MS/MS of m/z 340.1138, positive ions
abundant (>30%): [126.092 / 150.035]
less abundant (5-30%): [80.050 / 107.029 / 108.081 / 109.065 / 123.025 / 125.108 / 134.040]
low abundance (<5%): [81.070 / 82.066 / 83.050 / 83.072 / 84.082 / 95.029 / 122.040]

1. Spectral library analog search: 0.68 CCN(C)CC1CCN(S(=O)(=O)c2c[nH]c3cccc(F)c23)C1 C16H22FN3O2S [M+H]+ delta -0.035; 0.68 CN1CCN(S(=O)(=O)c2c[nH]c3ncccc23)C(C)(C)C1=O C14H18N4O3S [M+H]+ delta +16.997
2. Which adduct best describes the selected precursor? [M+H]+
3. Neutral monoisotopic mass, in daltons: 339.1053
4. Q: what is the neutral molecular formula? C15H18FN3O3S
5. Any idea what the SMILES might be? NC(=O)CC1CCCN(S(=O)(=O)c2c[nH]c3cccc(F)c23)C1
6. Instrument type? Bruker timsTOF Pro 2
7. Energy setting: 60 eV
